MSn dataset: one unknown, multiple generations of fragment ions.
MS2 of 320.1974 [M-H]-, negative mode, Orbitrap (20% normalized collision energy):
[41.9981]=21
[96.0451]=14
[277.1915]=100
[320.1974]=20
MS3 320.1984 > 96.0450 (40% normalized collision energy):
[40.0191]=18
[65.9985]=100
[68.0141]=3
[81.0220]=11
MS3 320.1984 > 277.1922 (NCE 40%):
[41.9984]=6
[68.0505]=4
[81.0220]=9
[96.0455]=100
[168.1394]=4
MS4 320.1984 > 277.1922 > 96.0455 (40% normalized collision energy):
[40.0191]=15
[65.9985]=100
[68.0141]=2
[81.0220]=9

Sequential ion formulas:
C17H26N3O3- -(C12H20N2O2)-> C5H6NO-
C17H26N3O3- -(CHNO)-> C16H25N2O2- -(C11H19NO)-> C5H6NO-
Q: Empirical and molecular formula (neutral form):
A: C17H27N3O3
Q: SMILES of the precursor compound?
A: C1(CCCC(=O)NCc2cn(CC)c(=O)[nH]c2=O)CCCCC1
Q: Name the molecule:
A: 4-cyclohexyl-N-[(1-ethyl-2,4-dioxo-1,2,3,4-tetrahydropyrimidin-5-yl)methyl]butanamide
